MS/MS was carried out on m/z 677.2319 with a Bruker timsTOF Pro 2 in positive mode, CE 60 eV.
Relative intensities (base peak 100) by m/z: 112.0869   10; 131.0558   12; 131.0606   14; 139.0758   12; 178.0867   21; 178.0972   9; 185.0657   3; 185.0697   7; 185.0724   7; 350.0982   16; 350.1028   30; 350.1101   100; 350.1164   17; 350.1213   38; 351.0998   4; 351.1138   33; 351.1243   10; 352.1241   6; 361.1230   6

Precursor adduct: [2M+Na]+. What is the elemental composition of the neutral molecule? C17H17N3O4. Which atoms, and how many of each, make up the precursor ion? C34H34N6NaO8+. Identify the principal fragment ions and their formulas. 185.0697 C9H10N2NaO+; 178.0972 C9H12N3O+; 178.0867 C10H12NO2+; 131.0606 C8H7N2+. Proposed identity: 3-[(1,3-dioxaindan-5-yl)formamido]-N-(6-methylpyridin-2-yl)propanamide. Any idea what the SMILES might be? Cc1cccc(NC(=O)CCNC(=O)c2ccc3c(c2)OCO3)n1.
